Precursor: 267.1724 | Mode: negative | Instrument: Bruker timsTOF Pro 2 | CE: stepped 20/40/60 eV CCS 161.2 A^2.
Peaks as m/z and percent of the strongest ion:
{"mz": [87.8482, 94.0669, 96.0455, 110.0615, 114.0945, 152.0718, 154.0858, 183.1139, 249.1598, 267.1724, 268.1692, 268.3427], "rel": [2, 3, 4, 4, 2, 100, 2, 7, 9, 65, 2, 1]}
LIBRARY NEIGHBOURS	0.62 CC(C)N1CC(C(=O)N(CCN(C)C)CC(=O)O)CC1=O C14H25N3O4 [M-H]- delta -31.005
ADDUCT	[M-H]-
NEUTRAL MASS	268.1787
CANDIDATE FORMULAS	C7H24N8OS (+1.1 ppm), C14H24N2O3 (+3.7 ppm), C12H26F2N2S (+4.5 ppm); 10 CHNOPSFCl formulas within 10 ppm
FORMULA	C14H24N2O3
PRECURSOR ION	C14H23N2O3-
NEUTRAL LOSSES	H2O (water) to 249.1598
RDBE	4
SMILES	CC1CCN(C(=O)CCC2(C)CCC(=O)N2)CC1O
